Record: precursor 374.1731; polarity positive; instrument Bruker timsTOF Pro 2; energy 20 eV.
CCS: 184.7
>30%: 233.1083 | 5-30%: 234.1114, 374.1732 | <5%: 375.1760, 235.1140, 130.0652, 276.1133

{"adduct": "[M+H]+", "neutral_mass": "373.1651", "formula": "C20H19N7O", "fragments": "233.1083 C16H13N2+", "smiles": "c1ccccc1-n1cc(CN(C)C(=O)Cn2cnnn2)c(-c2ccccc2)n1"}
